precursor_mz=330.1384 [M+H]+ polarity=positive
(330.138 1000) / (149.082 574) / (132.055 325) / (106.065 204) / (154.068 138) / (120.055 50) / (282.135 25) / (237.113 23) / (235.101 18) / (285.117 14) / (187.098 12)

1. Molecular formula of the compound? C16H19N5OS
2. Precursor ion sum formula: C16H20N5OS+
3. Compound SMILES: CSCCC(C(=O)NCc1nnc2ccccn12)n1cccc1
4. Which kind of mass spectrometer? Orbitrap ID-X
5. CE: NCE 20%
